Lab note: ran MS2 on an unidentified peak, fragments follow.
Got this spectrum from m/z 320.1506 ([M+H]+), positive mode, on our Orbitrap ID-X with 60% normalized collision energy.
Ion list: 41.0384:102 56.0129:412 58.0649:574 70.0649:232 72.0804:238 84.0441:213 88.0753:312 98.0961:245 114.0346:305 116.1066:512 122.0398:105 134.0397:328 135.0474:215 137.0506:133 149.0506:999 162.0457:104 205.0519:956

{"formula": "C15H18FN5O2", "smiles": "CC1COCCCN1C(=O)Nc1ccn(-c2ncccc2F)n1"}
